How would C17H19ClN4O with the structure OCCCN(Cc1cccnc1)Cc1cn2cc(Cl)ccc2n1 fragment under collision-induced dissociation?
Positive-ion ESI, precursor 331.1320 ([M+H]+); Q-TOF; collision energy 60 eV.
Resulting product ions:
76.018 : 3% C5H2N+ / 92.050 : 6% C6H6N+ / 103.029 : 5% C6H3N2+ / 111.995 : 26% / 139.006 : 100% / 165.022 : 51% C8H6ClN2+
CCS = 175.3
